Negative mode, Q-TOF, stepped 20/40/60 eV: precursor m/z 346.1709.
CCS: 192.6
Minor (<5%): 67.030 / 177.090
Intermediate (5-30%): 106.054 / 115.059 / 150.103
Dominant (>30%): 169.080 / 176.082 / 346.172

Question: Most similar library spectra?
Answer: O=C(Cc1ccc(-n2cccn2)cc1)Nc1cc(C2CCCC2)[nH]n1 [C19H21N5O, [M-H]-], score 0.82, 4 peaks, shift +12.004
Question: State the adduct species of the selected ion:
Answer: [M-H]-
Question: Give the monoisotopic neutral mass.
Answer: 347.1780
Question: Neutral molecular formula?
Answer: C17H25N5OS
Question: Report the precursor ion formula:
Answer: C17H24N5OS-
Question: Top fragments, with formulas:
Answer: 176.082 C9H10N3O-; 169.080 C8H13N2S-; 150.103 C8H12N3-; 106.054 C6H6N2-; 67.030 C3H3N2-
Question: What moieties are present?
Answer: urea; piperidine; pyrazole; thiazole
Question: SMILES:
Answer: CC(C)(C)c1nc(CNC(=O)N2CCCCC2c2cn[nH]c2)cs1
